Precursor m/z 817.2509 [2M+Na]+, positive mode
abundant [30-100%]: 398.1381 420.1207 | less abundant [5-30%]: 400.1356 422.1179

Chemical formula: C20H20ClN5O2. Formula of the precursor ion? C40H40Cl2N10NaO4+. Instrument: Bruker timsTOF Pro 2. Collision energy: 20 eV. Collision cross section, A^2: 261.2.
